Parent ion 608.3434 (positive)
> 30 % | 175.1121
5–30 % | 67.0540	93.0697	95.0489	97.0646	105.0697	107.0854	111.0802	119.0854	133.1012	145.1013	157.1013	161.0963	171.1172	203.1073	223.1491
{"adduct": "[M+NH4]+", "neutral_mass": "590.3091", "candidate_formulas": "C23H40F2N10O6 (-0.8 ppm), C32H46O10 (+0.8 ppm), C27H40F2N10OS (+3.5 ppm), C27H52F2O7S2 (-4.5 ppm), C32H47ClN2O6 (-4.6 ppm); 182 CHNOPSFCl formulas within 5 ppm", "formula": "C32H46O10", "class": "Prenol lipids / Triterpenoids", "smiles": "CC(=O)OC(C)(C)C=CC(=O)C(C)(O)C1C(O)CC2(C)C3CC=C(C(C)(C)C(=O)O)C(CC(=O)O)C3(C)C(=O)CC12C", "instrument": "Orbitrap ID-X", "collision_energy": "NCE 60"}
